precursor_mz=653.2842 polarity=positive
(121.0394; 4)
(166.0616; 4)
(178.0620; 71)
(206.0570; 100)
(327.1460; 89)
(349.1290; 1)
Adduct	[2M+H]+
Neutral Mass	326.1379
Formula	C17H18N4O3
Smiles	Cc1ccc(NC(=O)Cn2c(=O)c(C#N)c(C)n(C)c2=O)c(C)c1
Instrument	Bruker timsTOF Pro 2
Collision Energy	20/40/60 eV combined
Ccs	240.9
